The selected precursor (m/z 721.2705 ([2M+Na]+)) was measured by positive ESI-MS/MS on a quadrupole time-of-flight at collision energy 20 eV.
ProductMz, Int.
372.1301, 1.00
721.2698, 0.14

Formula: C18H18F3N3O
Rdbe: 10
